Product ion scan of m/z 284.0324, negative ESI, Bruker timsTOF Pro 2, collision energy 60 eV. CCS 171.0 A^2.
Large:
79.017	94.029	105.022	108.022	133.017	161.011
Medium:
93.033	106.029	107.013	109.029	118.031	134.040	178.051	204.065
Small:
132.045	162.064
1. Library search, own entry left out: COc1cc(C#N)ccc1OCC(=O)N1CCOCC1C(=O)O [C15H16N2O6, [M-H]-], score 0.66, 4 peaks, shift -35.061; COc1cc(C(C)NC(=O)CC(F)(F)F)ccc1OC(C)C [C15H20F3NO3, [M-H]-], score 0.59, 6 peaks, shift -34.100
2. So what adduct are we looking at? [M-H]-
3. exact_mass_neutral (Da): 285.0404
4. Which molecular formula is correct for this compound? C12H12ClNO5
5. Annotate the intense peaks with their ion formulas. 161.011 C8H3NO3-; 133.017 C7H3NO2-; 107.013 C6H3O2-
6. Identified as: (2R)-2-[(8-chloro-2,3-dihydro-1,4-benzodioxin-6-yl)formamido]propanoic acid
7. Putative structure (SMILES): CC(NC(=O)c1cc(Cl)c2c(c1)OCCO2)C(=O)O
